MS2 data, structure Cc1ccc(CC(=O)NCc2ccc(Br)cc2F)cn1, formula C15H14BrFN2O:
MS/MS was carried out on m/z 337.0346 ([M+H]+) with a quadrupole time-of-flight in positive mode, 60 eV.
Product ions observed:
high [above 30% of base peak]: 106.0656 [C7H8N+] / 107.0735 [C7H9N+] / 134.0605 [C8H8NO+] | mid [5-30%]: 77.0386 [C6H5+] / 79.0543 / 92.0498 [C6H6N+] / 116.0502 / 186.9561 [C7H5BrF+]
CCS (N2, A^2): 175.1
